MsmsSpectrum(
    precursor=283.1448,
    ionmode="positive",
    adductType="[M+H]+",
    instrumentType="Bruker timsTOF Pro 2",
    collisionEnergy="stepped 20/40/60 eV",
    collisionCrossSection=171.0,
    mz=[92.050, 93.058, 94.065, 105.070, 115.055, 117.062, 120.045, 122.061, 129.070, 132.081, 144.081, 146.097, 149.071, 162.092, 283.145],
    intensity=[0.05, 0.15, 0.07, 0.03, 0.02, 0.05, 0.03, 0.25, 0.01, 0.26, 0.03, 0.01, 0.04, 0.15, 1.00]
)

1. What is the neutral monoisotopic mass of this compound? 282.1368
2. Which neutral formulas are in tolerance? C11H24Cl2N4 (-1.0 ppm), C17H18N2O2 (+2.5 ppm), C14H22ClF3 (+4.6 ppm), C13H24ClFO3 (-8.1 ppm); 22 CHNOPSFCl formulas within 10 ppm
3. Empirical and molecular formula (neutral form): C17H18N2O2
4. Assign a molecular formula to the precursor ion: C17H19N2O2+
5. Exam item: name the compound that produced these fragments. [2-(5-methylpyridine-3-carbonyl)-1,2,3,4-tetrahydroisoquinolin-1-yl]methanol
6. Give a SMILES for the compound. C1Cc2ccccc2C(CO)N1C(=O)c1cncc(C)c1
